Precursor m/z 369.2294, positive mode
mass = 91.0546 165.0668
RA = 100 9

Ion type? [M+H]+
What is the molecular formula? C21H28N4O2
MS2 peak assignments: 165.0668 C8H9N2O2+; 91.0546 C7H7+
Q: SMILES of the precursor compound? Cc1c(C(=O)N(C)C2CCN(Cc3ccccc3)CC2)nn2c1OCCC2
Instrument: Bruker timsTOF Pro 2
Energy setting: 60 eV
Collision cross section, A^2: 191.9
